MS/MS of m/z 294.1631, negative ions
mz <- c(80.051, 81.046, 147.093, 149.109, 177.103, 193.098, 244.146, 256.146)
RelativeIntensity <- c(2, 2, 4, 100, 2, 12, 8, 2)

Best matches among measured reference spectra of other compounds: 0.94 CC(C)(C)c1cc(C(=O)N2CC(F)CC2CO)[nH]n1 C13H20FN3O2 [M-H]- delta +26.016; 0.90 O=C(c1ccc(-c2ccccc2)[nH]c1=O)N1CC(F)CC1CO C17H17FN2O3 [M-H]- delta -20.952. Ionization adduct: [M-H]-. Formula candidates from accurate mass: C15H22FN3O2 (+2.6 ppm), C14H27ClFNO2 (-3.6 ppm), C18H21N3O (+6.5 ppm), C12H26FN3O2S (-8.8 ppm); 14 CHNOPSFCl formulas within 10 ppm. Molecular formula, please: C15H22FN3O2. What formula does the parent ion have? C15H21FN3O2-. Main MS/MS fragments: 193.098 C10H13N2O2-, 149.109 C9H13N2-, 147.093 C9H11N2-. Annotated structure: O=C(c1cc(C2CCCCC2)n[nH]1)N1CC(F)CC1CO. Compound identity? [(2S,4S)-1-(3-cyclohexyl-1H-pyrazole-5-carbonyl)-4-fluoropyrrolidin-2-yl]methanol. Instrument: Bruker timsTOF Pro 2. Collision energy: 40 eV. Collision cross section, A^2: 177.0.
